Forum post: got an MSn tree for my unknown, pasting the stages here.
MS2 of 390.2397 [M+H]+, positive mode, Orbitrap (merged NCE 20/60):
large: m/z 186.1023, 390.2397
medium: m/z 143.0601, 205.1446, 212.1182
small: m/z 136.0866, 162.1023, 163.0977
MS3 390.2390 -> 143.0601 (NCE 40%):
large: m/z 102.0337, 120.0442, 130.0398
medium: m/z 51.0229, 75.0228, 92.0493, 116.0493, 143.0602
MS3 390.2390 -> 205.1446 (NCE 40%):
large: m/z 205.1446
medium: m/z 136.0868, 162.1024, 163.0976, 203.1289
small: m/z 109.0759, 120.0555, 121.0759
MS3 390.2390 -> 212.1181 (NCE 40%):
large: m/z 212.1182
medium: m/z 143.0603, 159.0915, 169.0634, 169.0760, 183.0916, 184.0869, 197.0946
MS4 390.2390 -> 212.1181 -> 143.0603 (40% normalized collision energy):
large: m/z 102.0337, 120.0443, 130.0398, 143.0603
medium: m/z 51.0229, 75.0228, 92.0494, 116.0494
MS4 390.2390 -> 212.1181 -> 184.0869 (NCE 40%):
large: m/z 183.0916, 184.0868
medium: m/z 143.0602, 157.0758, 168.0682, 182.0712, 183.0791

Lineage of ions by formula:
C22H28N7+ -(C13H21N5)-> C9H7N2+
C22H28N7+ -(C11H11N3)-> C11H17N4+
C22H28N7+ -(C9H14N4)-> C13H14N3+ -(C4H7N)-> C9H7N2+
C22H28N7+ -(C9H14N4)-> C13H14N3+ -(C2H4)-> C11H10N3+
{"formula": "C22H27N7", "name": "2-methyl-3-{4-[6-methyl-2-(pyrrolidin-1-yl)pyrimidin-4-yl]piperazin-1-yl}quinoxaline", "smiles": "Cc1cc(N2CCN(c3nc4ccccc4nc3C)CC2)nc(N2CCCC2)n1"}
